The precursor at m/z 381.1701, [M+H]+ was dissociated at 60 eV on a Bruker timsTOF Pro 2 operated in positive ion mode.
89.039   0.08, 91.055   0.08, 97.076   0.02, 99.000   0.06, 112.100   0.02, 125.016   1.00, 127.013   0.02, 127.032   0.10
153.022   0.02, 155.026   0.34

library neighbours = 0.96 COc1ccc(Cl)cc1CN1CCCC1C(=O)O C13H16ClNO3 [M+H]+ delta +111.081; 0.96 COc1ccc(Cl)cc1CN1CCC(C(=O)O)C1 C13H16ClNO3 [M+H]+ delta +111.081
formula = C18H25ClN4O3
diagnostic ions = 125.016 = chlorobenzyl; 91.055 = benzyl/tropylium
smiles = COCc1noc(C(C)N2CCN(Cc3cc(Cl)ccc3OC)CC2)n1
name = 1-[(5-chloro-2-methoxyphenyl)methyl]-4-{1-[3-(methoxymethyl)-1,2,4-oxadiazol-5-yl]ethyl}piperazine
